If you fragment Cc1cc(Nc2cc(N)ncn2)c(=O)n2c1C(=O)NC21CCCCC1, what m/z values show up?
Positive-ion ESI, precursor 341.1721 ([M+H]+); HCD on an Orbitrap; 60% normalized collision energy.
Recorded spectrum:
**+++ 30-100%** 188.093
**++ 5-30%** 144.056 / 161.082 / 189.078 / 216.089
**+ 0-5%** 45.045 / 95.061 / 171.067 / 172.051 / 173.070 / 199.062
